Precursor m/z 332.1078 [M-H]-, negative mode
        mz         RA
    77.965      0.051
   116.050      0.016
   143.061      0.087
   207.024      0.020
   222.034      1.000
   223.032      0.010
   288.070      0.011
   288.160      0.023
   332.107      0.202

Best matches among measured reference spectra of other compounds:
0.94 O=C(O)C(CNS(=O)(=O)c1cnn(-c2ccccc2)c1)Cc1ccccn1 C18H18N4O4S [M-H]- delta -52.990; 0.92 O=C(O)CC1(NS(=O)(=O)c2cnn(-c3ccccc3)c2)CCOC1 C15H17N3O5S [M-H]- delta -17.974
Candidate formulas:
C16H19N3O3S (+1.1 ppm), C12H22ClF2NO5 (-1.1 ppm), C9H22ClFN5O3P (+5.4 ppm), C14H18F3N3OS (+8.4 ppm); 65 CHNOPSFCl formulas within 10 ppm
From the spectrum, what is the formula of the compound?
C16H19N3O3S
Neutral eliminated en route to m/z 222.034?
C7H10O
Structure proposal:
O=S(=O)(NC1CC(O)C12CCC2)c1cnn(-c2ccccc2)c1
Name:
N-{3-hydroxyspiro[3.3]heptan-1-yl}-1-phenyl-1H-pyrazole-4-sulfonamide
Instrument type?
Bruker timsTOF Pro 2
Collision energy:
20 eV
CCS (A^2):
185.7
